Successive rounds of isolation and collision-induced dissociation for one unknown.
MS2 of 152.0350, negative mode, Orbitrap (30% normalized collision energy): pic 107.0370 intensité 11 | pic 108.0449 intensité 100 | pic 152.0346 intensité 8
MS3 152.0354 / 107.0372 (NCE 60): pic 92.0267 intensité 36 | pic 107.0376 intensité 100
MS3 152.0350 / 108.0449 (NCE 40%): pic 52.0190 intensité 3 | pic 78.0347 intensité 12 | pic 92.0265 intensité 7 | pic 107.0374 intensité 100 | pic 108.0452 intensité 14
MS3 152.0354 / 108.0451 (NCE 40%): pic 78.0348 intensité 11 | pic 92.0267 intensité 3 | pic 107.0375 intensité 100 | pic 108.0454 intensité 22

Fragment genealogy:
C7H6NO3-, minus CHO2 gives C6H5NO-
C7H6NO3-, minus CO2 gives C6H6NO-
C7H6NO3-, minus CO2 gives C6H6NO-
How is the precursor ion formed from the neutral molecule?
[M-H]-
Neutral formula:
C7H7NO3
In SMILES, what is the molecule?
Nc1ccc(O)c(C(=O)O)c1
Compound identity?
5-Aminosalicylic acid
